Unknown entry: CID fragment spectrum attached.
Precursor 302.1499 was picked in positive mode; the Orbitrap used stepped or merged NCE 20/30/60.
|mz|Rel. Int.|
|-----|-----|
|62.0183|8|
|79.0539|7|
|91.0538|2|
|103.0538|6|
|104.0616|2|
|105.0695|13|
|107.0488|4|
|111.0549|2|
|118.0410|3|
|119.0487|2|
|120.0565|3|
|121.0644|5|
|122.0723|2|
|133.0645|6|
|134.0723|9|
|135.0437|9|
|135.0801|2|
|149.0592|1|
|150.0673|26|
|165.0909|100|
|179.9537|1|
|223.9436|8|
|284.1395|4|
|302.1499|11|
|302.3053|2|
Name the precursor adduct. [M+H]+
Neutral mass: 301.1426
What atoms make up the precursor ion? C16H20N3O3+
Major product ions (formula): 165.0909 C10H13O2+; 135.0437 C8H7O2+; 105.0695 C8H9+; 103.0538 C8H7+; 79.0539 C6H7+
The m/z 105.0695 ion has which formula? C8H9+
What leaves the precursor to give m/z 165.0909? C6H7N3O
Diagnostic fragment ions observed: 121.0644 = methoxybenzyl, 107.0488 = hydroxybenzyl, 91.0538 = benzyl/tropylium
From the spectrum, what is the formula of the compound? C16H19N3O3
How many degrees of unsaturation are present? 9
What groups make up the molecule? amide; methoxy; benzene ring
Structure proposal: COc1ccc(CCNC(=O)c2cncc(C)n2)cc1OC
